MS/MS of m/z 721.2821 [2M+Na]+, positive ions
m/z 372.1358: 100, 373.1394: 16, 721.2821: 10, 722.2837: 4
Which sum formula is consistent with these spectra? C17H23N3O3S. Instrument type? Bruker timsTOF Pro 2. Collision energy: 20 eV. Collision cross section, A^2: 265.7.
